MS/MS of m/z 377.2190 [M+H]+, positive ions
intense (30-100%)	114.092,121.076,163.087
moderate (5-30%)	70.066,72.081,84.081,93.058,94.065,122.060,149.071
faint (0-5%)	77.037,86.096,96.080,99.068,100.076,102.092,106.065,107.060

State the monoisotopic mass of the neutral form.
376.2111
Identify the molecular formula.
C19H28N4O4
Calculate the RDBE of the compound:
8
Annotated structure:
CCN(CC(=O)Nc1ccc(NC(C)=O)cc1)CC(=O)N1CCOC(C)C1
Which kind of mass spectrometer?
Bruker timsTOF Pro 2
Energy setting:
60 eV
CCS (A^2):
200.6
